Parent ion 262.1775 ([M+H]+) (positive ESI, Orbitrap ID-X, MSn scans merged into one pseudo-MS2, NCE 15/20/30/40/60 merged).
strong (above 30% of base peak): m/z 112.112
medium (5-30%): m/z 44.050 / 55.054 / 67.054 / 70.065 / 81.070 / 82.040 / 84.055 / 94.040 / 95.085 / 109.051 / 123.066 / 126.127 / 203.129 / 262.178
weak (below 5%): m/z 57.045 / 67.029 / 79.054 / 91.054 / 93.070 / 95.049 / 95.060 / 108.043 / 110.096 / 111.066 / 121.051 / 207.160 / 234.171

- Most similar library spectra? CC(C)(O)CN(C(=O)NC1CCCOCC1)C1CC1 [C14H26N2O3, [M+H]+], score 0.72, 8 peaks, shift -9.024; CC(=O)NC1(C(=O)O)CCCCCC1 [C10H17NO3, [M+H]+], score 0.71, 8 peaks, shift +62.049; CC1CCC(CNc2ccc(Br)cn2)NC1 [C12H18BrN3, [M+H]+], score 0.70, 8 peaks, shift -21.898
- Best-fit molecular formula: C12H19N7
- Major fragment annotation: 112.112 C7H14N+, 95.085 C7H11+, 70.065 C4H8N+
- List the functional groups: secondary amine
- In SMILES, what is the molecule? CNC1(CNc2nccn3nnnc23)CCCCC1
